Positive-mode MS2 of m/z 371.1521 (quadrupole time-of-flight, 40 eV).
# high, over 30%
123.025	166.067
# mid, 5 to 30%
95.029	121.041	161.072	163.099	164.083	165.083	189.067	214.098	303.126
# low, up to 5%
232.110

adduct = [M+H]+
neutral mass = 370.1441
candidate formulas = C19H19FN4O3 (+1.9 ppm), C14H28ClN2O5P (+6.4 ppm), C13H23F5O6 (+9.0 ppm), C18H27ClN2O2S (-9.1 ppm), C15H15FN10O (+9.2 ppm); 88 CHNOPSFCl formulas within 10 ppm
formula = C19H19FN4O3
fragments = 303.126 C15H16FN4O2+; 166.067 C9H9FNO+; 165.083 C9H10FN2+; 123.025 C7H4FO+; 95.029 C6H4F+
smiles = O=C(NCCNC(=O)c1ccccc1F)c1ccnc(NC(=O)C2CC2)c1
name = 2-cyclopropaneamido-N-{2-[(2-fluorophenyl)formamido]ethyl}pyridine-4-carboxamide
